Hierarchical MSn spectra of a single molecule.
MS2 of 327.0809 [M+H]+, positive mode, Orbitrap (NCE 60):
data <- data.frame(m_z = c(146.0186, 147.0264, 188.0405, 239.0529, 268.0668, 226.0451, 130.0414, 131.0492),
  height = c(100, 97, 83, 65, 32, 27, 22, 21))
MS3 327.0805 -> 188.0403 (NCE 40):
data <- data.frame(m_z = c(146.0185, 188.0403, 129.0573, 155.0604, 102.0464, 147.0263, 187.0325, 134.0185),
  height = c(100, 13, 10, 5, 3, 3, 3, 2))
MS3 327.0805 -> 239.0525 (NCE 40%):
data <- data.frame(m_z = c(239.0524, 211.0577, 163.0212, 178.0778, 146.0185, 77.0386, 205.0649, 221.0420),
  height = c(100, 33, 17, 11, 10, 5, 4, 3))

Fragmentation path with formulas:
C17H15N2O3S+ -(C7H7O3)-> C10H8N2S+
- Which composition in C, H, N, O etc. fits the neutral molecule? C17H14N2O3S
- Predicted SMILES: Nc1nc(-c2ccc(Oc3ccccc3)cc2)c(CC(=O)O)s1
